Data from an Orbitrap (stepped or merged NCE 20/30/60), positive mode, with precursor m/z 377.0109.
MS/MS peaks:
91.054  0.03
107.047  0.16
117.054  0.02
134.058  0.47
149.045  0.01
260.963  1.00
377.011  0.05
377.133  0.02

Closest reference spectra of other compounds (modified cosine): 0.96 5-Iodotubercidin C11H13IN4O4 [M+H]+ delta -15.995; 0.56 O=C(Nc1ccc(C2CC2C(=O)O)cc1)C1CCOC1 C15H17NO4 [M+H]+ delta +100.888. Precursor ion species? [M+H]+. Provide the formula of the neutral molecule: C11H13IN4O3. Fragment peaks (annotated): 260.963 C6H6IN4+; 134.058 C6H6N4+. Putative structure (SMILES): Nc1ncnc2c1c(I)cn2C1CC(O)C(CO)O1.
